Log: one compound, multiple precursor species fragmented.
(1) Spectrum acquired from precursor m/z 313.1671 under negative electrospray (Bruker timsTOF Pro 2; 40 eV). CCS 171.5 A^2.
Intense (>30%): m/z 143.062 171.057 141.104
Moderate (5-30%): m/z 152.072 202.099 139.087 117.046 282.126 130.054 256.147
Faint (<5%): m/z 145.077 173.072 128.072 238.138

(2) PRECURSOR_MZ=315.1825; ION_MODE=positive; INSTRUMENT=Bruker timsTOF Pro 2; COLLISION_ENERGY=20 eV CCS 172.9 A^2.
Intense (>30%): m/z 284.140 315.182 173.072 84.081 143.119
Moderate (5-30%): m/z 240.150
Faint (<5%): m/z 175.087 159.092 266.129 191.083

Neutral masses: 314.1744 from 313.1671 as [M-H]-, 314.1752 from 315.1825 as [M+H]+.
1. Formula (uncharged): C17H22N4O2
2. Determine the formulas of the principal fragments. from the [M+H]+ precursor, 284.140 C16H18N3O2+; 240.150 C15H18N3+; 173.072 C10H9N2O+; 143.119 C7H15N2O+; 84.081 C5H10N+
3. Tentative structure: CNC(=O)C1CCCCN1C(=O)CCc1nc2ccccc2[nH]1
